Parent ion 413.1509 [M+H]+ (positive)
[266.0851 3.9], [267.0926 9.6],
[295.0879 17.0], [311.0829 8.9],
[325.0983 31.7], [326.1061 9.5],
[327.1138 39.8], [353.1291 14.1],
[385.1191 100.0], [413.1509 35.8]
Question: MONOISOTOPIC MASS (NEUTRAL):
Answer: 412.1435
Question: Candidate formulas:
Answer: C22H21FN2O5 (+0.4 ppm), C15H24ClF3N6S (+3.0 ppm), C23H22F2N2OS (+3.7 ppm); 90 CHNOPSFCl formulas within 5 ppm
Question: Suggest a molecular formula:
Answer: C22H21FN2O5
Question: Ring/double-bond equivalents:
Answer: 13
Question: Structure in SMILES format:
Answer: CCOC(=O)COc1cc(-c2ccc(F)cc2)nc2ccc(NC(=O)COC)cc12
Question: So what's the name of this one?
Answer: ETHYL 2-{[2-(4-FLUOROPHENYL)-6-(2-METHOXYACETAMIDO)QUINOLIN-4-YL]OXY}ACETATE
Question: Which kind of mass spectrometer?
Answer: Orbitrap ID-X
Question: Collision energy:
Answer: 45% (normalized)
